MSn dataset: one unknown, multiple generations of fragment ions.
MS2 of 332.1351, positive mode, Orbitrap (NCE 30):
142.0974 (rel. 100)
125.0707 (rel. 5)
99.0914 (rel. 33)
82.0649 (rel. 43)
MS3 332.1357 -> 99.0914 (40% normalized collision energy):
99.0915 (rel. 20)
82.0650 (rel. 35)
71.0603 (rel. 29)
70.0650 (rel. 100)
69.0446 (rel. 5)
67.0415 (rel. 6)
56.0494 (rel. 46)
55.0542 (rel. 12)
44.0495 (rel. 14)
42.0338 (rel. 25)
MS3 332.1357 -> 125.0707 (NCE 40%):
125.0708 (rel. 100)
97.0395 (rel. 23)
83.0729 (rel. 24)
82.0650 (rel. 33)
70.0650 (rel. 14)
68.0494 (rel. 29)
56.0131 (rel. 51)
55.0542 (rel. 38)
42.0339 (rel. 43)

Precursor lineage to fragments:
C15H18N5O4+ -(C10H7N3O4)-> C5H11N2+
C15H18N5O4+ -(C9H9N3O3)-> C6H9N2O+
Adduct: [M+H]+
Formula: C15H17N5O4
Smiles: NC(=O)NC1CCN(Cc2nc(-c3ccc4c(c3)OCO4)no2)C1
